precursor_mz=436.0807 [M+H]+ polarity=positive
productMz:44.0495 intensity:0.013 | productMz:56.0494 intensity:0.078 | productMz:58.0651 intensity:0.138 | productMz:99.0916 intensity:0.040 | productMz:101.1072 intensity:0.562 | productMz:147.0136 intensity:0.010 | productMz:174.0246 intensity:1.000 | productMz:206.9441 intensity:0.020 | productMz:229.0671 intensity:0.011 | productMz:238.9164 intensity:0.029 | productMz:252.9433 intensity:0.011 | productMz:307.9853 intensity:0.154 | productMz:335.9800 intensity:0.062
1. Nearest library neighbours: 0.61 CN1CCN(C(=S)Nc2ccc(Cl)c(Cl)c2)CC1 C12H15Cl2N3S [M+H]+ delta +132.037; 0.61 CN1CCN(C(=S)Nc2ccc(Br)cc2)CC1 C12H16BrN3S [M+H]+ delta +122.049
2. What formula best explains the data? C18H22BrN5OS
3. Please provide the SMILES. CCc1nc2sc(C(c3cccc(Br)c3)N3CCN(C)CC3)c(O)n2n1
4. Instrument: Orbitrap ID-X
5. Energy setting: NCE 60
